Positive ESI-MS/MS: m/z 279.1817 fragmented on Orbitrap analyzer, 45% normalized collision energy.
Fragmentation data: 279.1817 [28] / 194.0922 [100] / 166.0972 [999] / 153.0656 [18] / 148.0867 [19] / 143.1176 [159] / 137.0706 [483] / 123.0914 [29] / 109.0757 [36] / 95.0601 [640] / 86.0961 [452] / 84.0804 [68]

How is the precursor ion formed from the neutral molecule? [M+H]+. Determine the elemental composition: C14H22N4O2. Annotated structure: Cn1cncc1CCC(=O)NCC(=O)N1CCCCC1.
